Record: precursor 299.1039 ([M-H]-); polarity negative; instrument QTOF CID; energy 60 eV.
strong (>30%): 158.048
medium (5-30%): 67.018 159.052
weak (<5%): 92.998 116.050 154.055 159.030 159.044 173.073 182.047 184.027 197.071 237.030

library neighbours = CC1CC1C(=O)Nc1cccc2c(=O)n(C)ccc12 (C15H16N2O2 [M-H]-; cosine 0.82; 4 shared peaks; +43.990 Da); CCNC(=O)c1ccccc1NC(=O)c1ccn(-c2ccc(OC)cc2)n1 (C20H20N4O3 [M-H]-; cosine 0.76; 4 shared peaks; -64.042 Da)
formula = C16H16N2O4
fragments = 173.073 C10H9N2O-; 158.048 C9H6N2O-; 67.018 C4H3O-
groups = ester; amide; methoxy; benzene ring; pyridine
smiles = COC(=O)C1CC1C(=O)Nc1cccc2c(=O)n(C)ccc12
